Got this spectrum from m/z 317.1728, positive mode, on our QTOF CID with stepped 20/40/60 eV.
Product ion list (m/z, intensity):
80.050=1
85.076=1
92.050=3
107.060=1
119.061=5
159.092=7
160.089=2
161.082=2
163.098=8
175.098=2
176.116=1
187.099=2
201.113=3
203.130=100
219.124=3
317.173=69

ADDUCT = [M+H]+
NEUTRAL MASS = 316.1648
FRAGMENTS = 203.130 C11H15N4+, 163.098 C8H11N4+, 119.061 C7H7N2+
FORMULA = C15H20N6O2
SMILES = Cn1cc(OC2CN(c3cc(NC4CC4)ncn3)CC2O)cn1
